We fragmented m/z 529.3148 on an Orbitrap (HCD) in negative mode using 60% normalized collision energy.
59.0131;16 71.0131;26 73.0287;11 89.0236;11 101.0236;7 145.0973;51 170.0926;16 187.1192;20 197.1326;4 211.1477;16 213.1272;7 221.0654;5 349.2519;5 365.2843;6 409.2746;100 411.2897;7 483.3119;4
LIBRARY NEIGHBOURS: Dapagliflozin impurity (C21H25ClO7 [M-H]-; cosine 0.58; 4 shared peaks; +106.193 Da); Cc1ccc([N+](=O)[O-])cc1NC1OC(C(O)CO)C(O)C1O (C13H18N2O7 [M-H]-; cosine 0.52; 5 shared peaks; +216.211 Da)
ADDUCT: [M+HCOO]-
NEUTRAL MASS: 484.3189
CANDIDATE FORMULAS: C23H49FN2O3S2 (-0.6 ppm), C21H40F4N6O2 (+3.5 ppm), C23H46F2N2O4S (+4.1 ppm), C30H44O5 (-4.7 ppm); 47 CHNOPSFCl formulas within 5 ppm
FORMULA: C30H44O5
